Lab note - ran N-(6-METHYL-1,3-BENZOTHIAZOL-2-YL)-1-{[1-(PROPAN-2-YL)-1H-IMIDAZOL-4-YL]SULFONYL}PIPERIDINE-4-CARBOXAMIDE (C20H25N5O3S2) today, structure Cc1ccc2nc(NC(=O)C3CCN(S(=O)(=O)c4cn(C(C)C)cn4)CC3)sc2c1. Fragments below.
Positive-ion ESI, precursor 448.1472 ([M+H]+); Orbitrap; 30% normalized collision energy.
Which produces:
Strong (> 30 %): [165.0480	256.1111	284.1063	448.1460]
